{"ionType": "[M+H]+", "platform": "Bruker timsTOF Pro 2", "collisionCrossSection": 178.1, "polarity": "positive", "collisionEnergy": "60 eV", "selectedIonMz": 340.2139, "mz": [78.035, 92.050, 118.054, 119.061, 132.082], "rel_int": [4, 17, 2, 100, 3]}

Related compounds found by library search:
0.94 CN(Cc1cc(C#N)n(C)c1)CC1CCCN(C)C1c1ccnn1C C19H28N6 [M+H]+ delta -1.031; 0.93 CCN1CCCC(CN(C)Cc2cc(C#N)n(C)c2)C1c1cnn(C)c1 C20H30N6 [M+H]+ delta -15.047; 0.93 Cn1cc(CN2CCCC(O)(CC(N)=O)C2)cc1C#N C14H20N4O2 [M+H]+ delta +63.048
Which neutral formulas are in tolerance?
C19H25N5O (+2.1 ppm), C17H30N3O2P (-2.8 ppm), C16H29N5OS (-7.8 ppm), C12H30N5O4P (+9.1 ppm); 21 CHNOPSFCl formulas within 10 ppm
Elemental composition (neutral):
C19H25N5O
Q: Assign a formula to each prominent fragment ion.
119.061 C7H7N2+; 92.050 C6H6N+; 78.035 C5H4N+
Anyone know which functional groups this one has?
tertiary amine, nitrile, pyridine, pyrrolidine
Output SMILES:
CN(C)Cc1cc(OC2CCN(Cc3cc(C#N)n(C)c3)C2)ccn1
